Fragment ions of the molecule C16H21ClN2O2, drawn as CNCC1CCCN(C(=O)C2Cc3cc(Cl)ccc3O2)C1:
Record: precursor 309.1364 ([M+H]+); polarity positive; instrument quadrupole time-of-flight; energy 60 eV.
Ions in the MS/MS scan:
tall [>30%]: m/z 125.016 [C7H6Cl+]
medium [5-30%]: m/z 89.039 [C7H5+], 153.011 [C8H6ClO+]
short [<5%]: m/z 99.001 [C5H4Cl+], 165.011 [C9H6ClO+], 208.053 [C11H11ClNO+]
CCS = 176.0
